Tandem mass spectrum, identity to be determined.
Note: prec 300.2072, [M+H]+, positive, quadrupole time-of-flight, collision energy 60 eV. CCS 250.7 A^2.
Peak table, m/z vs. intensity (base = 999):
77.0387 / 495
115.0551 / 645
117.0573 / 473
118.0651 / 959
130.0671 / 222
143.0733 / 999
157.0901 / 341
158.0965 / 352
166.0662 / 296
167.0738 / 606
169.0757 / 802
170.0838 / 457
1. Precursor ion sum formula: C18H26N3O+
2. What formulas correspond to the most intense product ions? 170.0838 C11H10N2+, 169.0757 C11H9N2+, 167.0738 C12H9N+, 166.0662 C12H8N+, 77.0387 C6H5+
3. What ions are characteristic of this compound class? 77.0387 = phenyl
4. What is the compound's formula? C18H25N3O
5. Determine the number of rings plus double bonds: 8
6. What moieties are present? secondary amine, benzene ring, pyrazole
7. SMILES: CCOC1CC(NCc2c(C)nn(-c3ccccc3)c2C)C1
